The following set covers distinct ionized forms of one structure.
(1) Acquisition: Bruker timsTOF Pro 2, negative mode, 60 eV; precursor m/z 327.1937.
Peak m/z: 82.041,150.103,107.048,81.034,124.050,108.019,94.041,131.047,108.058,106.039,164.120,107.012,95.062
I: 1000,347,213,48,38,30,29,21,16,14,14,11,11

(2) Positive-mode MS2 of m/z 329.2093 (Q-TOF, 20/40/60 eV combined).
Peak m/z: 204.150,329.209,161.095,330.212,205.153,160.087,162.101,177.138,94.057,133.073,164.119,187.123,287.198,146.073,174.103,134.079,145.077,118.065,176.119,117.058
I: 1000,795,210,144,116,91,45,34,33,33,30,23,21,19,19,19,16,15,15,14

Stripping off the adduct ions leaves 328.2010 from 327.1937 as [M-H]-, 328.2020 from 329.2093 as [M+H]+.
Q: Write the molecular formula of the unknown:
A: C17H24N6O
Q: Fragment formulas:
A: from the [M-H]- precursor, 150.103 C8H12N3-, 124.050 C5H6N3O-, 108.019 C4H2N3O-, 82.041 C3H4N3-
Q: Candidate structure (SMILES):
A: CCCCc1cc(N2CCC(n3ccc(NC(C)=O)n3)C2)ncn1
